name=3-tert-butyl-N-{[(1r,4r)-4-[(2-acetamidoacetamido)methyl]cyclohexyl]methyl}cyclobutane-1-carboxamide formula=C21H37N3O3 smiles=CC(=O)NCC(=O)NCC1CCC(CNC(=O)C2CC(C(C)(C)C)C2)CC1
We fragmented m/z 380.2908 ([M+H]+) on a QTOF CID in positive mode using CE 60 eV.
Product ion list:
strong (>30%): 67.0544 [C5H7+] 69.0698 [C5H9+] 109.1015 [C8H13+] 126.1281 [C8H16N+]
medium (5-30%): 72.0443 [C3H6NO+] 81.0700 [C6H9+] 111.1171 [C8H15+] 143.1549 [C8H19N2+] 156.1387 [C9H18NO+] 183.1494 [C10H19N2O+]
weak (<5%): 83.0854 [C6H11+] 107.0862 [C8H11+] 115.0544 117.0694 139.1111 [C9H15O+] 200.1759 [C10H22N3O+]
CCS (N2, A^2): 196.7
